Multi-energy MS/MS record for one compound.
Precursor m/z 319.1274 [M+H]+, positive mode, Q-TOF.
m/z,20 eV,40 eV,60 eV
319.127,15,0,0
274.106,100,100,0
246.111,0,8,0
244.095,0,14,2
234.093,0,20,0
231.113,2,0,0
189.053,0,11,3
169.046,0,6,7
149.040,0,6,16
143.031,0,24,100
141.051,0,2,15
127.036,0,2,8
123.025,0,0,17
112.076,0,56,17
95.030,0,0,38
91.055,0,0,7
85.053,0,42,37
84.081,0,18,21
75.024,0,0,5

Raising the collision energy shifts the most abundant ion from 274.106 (C13H15F3NO2+) to 143.031 (C7H5F2O+).
Question: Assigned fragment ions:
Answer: 274.106 C13H15F3NO2+, 244.095 C12H13F3NO+, 234.093 C13H13FNO2+, 189.053 C9H8F3O+, 149.040 C9H6FO+, 143.031 C7H5F2O+, 141.051 C8H7F2+, 123.025 C7H4FO+
Question: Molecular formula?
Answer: C14H17F3N2O3
Question: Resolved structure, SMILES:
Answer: NC(=O)C1COCCN1CCOc1ccccc1C(F)(F)F
